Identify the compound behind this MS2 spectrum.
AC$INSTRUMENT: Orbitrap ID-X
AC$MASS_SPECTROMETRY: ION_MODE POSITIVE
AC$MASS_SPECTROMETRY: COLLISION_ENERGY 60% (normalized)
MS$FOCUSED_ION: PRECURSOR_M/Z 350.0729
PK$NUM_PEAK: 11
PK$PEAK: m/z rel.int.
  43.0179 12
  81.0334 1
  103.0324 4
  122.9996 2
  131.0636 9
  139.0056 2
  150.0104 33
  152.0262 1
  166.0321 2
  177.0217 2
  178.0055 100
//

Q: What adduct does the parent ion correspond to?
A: [M+H]+
Q: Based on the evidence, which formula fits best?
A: C16H16ClN3O2S
Q: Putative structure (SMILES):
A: CCSC1=NCCN1C(=O)c1c(-c2ccccc2Cl)noc1C
